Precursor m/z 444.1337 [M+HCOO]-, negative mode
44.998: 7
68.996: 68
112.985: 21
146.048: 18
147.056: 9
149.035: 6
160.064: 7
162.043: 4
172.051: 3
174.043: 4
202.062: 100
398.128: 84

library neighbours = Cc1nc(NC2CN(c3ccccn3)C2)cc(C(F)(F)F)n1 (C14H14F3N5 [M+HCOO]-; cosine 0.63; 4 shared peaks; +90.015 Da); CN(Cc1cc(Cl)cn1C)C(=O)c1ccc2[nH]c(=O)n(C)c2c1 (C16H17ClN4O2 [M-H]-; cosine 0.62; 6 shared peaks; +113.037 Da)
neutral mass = 399.1350
formula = C21H22ClN3O3
smiles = O1CCC(CNC(=O)c2ccc3[nH]c(=O)n(C)c3c2)(c2ccccc2Cl)CC1
instrument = Orbitrap ID-X, MSn scans merged into one pseudo-MS2
collision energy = NCE 15/20/40/60 merged
